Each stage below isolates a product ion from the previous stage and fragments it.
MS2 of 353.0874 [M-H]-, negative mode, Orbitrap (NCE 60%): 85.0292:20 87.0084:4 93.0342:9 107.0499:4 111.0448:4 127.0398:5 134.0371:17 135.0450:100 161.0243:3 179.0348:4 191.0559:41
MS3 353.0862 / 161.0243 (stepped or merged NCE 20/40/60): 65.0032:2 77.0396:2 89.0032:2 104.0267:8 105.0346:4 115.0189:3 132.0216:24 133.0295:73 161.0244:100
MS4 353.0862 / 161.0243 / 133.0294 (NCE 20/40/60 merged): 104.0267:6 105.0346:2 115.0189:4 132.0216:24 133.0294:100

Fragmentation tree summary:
C16H17O9-, minus C7H12O6 gives C9H5O3-, minus CO gives C8H5O2-
1. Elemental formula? C16H18O9
2. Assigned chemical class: Organic oxygen compounds > Organooxygen compounds > Alcohols and polyols
3. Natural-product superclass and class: Shikimates and Phenylpropanoids / Phenylpropanoids (C6-C3)
4. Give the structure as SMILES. C(=Cc1ccc(O)c(O)c1)C(=O)OC1CC(O)(C(=O)O)CC(O)C1O
5. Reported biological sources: Malus pumila, Malus domestica, Hypericum perforatum, Prunus domestica and others
